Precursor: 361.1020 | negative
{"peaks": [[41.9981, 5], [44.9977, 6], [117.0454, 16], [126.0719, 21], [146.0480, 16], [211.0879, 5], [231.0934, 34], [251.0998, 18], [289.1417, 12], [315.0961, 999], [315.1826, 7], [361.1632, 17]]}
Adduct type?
[M+HCOO]-
Best-fit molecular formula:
C14H15F3N2O3
What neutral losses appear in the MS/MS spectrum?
CH2O2 (formic acid from the adduct) to 315.0961
Annotated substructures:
carboxylic acid; amide; pyridine; pyrrolidine; trifluoromethyl
Any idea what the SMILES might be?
CC1(C)C(C(F)(F)F)CCN1C(=O)c1ccnc(C(=O)O)c1
Instrument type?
Orbitrap ID-X
Collision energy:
stepped or merged NCE 15/20/60
